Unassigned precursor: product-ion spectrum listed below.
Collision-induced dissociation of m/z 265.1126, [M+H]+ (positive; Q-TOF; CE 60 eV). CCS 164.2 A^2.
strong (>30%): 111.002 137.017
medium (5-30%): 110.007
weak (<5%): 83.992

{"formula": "C12H16N4OS", "smiles": "N(Cc1cn2ccsc2n1)C(=O)NC1CC(C)C1", "name": "1-({imidazo[2,1-b][1,3]thiazol-6-yl}methyl)-3-(3-methylcyclobutyl)urea"}
